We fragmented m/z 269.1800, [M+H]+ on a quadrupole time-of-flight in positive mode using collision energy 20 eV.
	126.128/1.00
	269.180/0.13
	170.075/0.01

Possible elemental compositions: C13H24N4S (+2.1 ppm), C9H24N4O5 (-7.3 ppm), C15H25ClN2 (+7.8 ppm); 8 CHNOPSFCl formulas within 10 ppm
Based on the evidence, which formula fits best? C13H24N4S
Best-matching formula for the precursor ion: C13H25N4S+
Annotated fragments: 126.128 C8H16N+
What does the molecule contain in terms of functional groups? tertiary amine, thioether, piperidine
Proper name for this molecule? 4-methyl-1-(2-{[4-(propan-2-yl)-4H-1,2,4-triazol-3-yl]sulfanyl}ethyl)piperidine
Proposed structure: n1(C(C)C)cnnc1SCCN1CCC(C)CC1
